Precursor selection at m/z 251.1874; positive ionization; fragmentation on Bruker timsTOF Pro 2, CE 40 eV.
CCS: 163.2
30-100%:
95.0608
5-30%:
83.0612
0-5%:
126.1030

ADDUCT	[M+H]+
FORMULA	C13H22N4O
FRAGMENTS	126.1030 C6H12N3+; 95.0608 C5H7N2+; 83.0612 C4H7N2+
SMILES	CN(Cc1nccn1C)C(=O)NC1CCCCC1
